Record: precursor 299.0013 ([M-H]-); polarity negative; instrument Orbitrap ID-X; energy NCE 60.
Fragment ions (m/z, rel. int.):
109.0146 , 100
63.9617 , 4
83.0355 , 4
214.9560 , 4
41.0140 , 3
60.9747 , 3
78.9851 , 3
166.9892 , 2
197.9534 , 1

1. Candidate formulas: C10H9ClN4O3S (+0.6 ppm), C9H9N4O4PS (+1.2 ppm), C15H8O5S (-2.2 ppm); 34 CHNOPSFCl formulas within 5 ppm
2. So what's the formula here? C10H9ClN4O3S
3. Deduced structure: O=C(CS(=O)(=O)c1ccc(Cl)cc1)Nc1ncn[nH]1
4. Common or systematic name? 2-[(4-chlorophenyl)sulfonyl]-N-(1H-1,2,4-triazol-3-yl)acetamide
